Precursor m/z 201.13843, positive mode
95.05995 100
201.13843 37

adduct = [M+H]+
candidate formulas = C13H16N2 (-1.0 ppm)
formula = C13H16N2
fragments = 95.05995 C5H7N2+
class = Benzenoids > Benzene and substituted derivatives > Xylenes
smiles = Cc1cccc(C(C)c2cnc[nH]2)c1C
instrument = Orbitrap ID-X
collision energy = NCE 20
